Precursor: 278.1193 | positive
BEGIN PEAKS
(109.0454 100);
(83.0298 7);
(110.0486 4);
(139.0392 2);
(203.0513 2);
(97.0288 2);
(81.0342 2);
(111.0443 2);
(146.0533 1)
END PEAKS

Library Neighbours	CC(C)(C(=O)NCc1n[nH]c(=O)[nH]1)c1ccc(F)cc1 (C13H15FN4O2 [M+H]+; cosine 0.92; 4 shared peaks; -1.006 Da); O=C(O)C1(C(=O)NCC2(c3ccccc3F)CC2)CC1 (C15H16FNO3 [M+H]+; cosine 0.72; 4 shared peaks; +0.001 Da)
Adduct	[M+H]+
Candidate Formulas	C6H18F2N5O3P (+1.8 ppm), C15H16FNO3 (+2.2 ppm), C13H18F3NS (+3.0 ppm), C18H15NO2 (+6.3 ppm), C13H13F2N5 (-6.8 ppm); 22 CHNOPSFCl formulas within 10 ppm
Formula	C15H16FNO3
Fragments	109.0454 C7H6F+
Name	N-[(4-fluorophenyl)methyl]-5-(methoxymethyl)-N-methylfuran-2-carboxamide
Smiles	c1(F)ccc(CN(C)C(=O)c2ccc(COC)o2)cc1
Instrument	Bruker timsTOF Pro 2
Collision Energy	40 eV
Ccs	163.3
